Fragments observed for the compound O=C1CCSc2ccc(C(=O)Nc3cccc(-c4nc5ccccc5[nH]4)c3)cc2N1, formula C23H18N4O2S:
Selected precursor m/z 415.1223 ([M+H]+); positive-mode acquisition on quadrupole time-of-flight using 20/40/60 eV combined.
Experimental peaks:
strong (>30%): 415.1230
medium (5-30%): 124.0220 136.0221 151.0159 152.0171 178.0326 188.0172 206.0280 209.0952 210.1027 236.0823 360.1039 361.1110 397.1119
weak (<5%): 122.0063 150.0375 164.0172 182.0844 193.0771 211.0934
Ion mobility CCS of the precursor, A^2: 214.9
